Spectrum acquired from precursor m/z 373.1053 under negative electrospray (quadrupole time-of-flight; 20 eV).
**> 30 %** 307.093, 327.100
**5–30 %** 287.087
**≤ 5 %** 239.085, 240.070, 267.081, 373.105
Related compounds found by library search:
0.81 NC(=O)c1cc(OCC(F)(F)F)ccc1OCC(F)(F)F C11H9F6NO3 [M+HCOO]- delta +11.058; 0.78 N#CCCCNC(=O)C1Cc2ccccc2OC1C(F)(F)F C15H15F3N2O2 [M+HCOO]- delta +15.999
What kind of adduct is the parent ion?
[M+HCOO]-
Formulas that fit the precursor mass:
C12H19F3N2O3S (+0.8 ppm), C9H21ClN6O3S (-4.1 ppm), C12H14F2N6O3 (-7.5 ppm); 65 CHNOPSFCl formulas within 10 ppm
Formula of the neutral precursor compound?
C12H19F3N2O3S
List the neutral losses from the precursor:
CH2O2 (formic acid from the adduct) to 327.100
SMILES:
O=C(CCC(F)(F)F)NC1CCN(S(=O)(=O)C2CC2)CC1
What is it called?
N-[1-(cyclopropanesulfonyl)piperidin-4-yl]-4,4,4-trifluorobutanamide
